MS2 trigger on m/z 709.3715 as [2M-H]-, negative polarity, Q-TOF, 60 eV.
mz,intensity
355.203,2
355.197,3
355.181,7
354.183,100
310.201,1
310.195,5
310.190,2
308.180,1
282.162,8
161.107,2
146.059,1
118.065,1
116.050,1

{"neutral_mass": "355.1896", "formula": "C20H25N3O3", "smiles": "Cn1cc(C(=O)Nc2ccc(CCC(=O)O)cc2)c(C2CCCCC2)n1"}
